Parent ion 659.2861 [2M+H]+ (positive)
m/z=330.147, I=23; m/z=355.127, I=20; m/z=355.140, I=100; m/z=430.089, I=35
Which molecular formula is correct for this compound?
C18H15N7
Instrument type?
Bruker timsTOF Pro 2
Energy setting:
20 eV
CCS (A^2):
233.8
